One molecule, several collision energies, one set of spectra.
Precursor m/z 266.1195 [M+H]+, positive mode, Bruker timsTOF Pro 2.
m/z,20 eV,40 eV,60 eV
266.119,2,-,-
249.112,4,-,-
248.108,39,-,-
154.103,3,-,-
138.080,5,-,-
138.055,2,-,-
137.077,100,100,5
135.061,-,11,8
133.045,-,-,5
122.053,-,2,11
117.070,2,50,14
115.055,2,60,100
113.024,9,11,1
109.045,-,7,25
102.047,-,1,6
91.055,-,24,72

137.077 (C9H10F+) is most intense at low collision energy but is overtaken by 115.055 (C9H7+) at high collision energy.
Q: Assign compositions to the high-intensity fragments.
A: 248.108 C14H15FNO2+, 137.077 C9H10F+, 135.061 C9H8F+, 122.053 C8H7F+, 117.070 C9H9+, 115.055 C9H7+, 113.024 C5H5O3+, 109.045 C7H6F+
Q: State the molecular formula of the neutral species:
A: C14H16FNO3
Q: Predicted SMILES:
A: Cc1cc(F)ccc1CCNC(=O)C1CC1C(=O)O
